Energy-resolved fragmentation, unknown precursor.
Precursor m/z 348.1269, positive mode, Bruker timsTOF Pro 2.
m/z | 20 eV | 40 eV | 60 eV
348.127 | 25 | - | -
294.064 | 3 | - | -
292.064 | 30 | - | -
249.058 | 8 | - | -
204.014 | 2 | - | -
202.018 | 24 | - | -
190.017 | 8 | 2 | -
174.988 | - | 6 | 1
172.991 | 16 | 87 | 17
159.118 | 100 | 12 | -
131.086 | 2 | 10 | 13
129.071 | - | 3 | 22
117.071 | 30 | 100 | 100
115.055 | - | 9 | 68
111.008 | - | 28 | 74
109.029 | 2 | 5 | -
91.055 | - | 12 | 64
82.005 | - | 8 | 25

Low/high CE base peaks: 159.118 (C12H15+) / 117.071 (C9H9+).
ADDUCT: [M+H]+
FRAGMENTS: 292.064 C14H14NO4S+, 202.018 C7H8NO4S+, 172.991 C6H5O4S+, 159.118 C12H15+, 131.086 C10H11+, 129.071 C10H9+, 117.071 C9H9+, 115.055 C9H7+
FORMULA: C18H21NO4S
SMILES: CC1(C)CC1(CNC(=O)c1ccc(S(C)(=O)=O)o1)c1ccccc1
